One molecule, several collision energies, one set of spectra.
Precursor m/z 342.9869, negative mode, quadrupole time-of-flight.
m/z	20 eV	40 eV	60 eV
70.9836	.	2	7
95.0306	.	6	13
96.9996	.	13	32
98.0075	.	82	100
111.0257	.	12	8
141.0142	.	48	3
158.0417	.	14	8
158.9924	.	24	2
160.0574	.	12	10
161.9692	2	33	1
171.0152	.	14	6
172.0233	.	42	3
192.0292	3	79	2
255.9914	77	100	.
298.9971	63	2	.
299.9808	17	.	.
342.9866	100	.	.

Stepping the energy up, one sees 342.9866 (C12H8FN2O5S2-) lose its lead to 98.0075 (C4H4NS-).
Give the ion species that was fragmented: [M-H]-
What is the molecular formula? C12H9FN2O5S2
Which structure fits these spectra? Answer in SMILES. NC(=O)c1sccc1NS(=O)(=O)c1cc(F)cc(C(=O)O)c1
